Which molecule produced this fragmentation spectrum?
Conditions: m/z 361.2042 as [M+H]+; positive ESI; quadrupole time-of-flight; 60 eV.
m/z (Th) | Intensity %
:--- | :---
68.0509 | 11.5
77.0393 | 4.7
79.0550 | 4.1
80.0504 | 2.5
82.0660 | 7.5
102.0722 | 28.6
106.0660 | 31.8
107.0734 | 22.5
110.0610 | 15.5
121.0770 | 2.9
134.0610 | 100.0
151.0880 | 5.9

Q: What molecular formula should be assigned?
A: C19H25FN4O2
Q: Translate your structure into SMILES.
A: Cc1ccc(CC(=O)NCC2CC(F)CN2Cc2c(C)noc2C)cn1
